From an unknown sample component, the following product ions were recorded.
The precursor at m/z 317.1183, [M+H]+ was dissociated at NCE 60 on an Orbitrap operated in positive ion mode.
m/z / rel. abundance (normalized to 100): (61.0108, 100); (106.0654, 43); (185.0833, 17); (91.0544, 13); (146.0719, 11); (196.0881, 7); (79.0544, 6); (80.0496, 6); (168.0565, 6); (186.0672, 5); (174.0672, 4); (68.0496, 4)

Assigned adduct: [M+H]+. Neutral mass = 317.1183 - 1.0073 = 316.1110 Da.
Against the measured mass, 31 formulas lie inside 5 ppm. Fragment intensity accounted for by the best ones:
C14H16N6OS +1.2 ppm, 100%
C11H17FN6O2S -2.4 ppm, 88%
C12H21N4O2PS -4.0 ppm, 84%
C14H16N6OS accounts for the largest share of fragment intensity and is selected (+1.2 ppm, RDBE 10).
Fragments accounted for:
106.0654 C7H8N+, loss of C7H9N5OS
91.0544 C7H7+, loss of C7H10N6OS
80.0496 C5H6N+, loss of C9H11N5OS
79.0544 C6H7+, loss of C8H10N6OS
68.0496 C4H6N+, loss of C10H11N5OS
61.0108 C2H5S+, loss of C12H12N6O
Each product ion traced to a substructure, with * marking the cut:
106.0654 *CCC(*)n1cccc1
80.0496 *C(*)n1cccc1
68.0496 *n1cccc1
Answer: C14H16N6OS, CSCCC(C(=O)Nc1ccn2nnnc2c1)n1cccc1
Closely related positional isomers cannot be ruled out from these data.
